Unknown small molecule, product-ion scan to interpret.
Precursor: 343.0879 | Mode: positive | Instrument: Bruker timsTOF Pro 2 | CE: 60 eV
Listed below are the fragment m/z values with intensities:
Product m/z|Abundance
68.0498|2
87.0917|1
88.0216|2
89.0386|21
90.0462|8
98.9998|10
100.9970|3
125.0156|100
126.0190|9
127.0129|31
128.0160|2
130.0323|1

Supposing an [M+H]+ ion, M works out to 343.0879 - 1.0073 = 342.0806 Da.
Taking C15H19ClN2O3S from the 104 candidates at 10 ppm (+0.4 ppm error, RDBE 7).
Diagnostic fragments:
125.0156 C7H6Cl+, loss of C8H14N2O3S; chlorobenzyl
90.0462 C7H6+, loss of C8H14ClN2O3S
89.0386 C7H5+, loss of C8H15ClN2O3S
Our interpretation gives 1-(4-acetylpiperazin-1-yl)-2-[(2-chlorophenyl)methanesulfinyl]ethan-1-one (C15H19ClN2O3S): Clc1ccccc1CS(=O)CC(=O)N1CCN(C(C)=O)CC1
Remember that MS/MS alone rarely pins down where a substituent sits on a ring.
